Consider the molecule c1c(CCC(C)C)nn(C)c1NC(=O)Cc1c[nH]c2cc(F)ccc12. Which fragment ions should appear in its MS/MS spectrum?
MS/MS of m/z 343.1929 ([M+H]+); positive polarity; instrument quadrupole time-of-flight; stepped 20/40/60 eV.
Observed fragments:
abundant [above 30% of base peak]:
194.1301 [C10H16N3O+], 343.1933 [C19H24FN4O+]
less abundant [5-30%]:
124.0514 [C5H6N3O+], 168.1507 [C9H18N3+], 148.0568 [C9H7FN+]
low abundance [below 5%]:
137.0594 [C6H7N3O+], 136.0515 [C6H6N3O+], 98.0720 [C4H8N3+]
Ion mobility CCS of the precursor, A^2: 190.2
